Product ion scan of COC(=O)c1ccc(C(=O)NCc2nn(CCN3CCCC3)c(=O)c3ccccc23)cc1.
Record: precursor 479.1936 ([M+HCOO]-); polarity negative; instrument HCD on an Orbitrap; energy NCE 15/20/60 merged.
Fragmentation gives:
44.9977:76 102.0342:963 121.0288:187 146.0238:49 156.0321:35 178.0495:23 203.0455:41 242.1288:128 317.0796:47 318.0881:21 406.1774:37 415.1765:27 433.1882:999
